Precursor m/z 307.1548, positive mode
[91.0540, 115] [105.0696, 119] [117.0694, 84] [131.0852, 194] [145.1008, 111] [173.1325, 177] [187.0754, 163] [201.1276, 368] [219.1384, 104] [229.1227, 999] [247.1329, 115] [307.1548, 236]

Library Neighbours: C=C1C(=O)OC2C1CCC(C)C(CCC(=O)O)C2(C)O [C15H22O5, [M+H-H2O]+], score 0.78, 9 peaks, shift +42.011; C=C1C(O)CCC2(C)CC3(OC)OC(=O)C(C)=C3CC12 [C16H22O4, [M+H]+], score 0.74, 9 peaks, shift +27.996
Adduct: [M+H]+
Formula: C17H22O5
Rdbe: 7
Class: Lipids and lipid-like molecules > Prenol lipids > Terpene lactones
Np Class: Terpenoids > Sesquiterpenoids > Eudesmane sesquiterpenoids
Smiles: O=C1OC2(O)CC3(C)C(OC(C)=O)CCC(=C)C3CC2=C1C
Name: (9a-hydroxy-3,8a-dimethyl-5-methylidene-2-oxo-4,4a,6,7,8,9-hexahydrobenzo[f][1]benzofuran-8-yl) acetate
Instrument: Orbitrap ID-X
Collision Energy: stepped or merged NCE 20/30/60
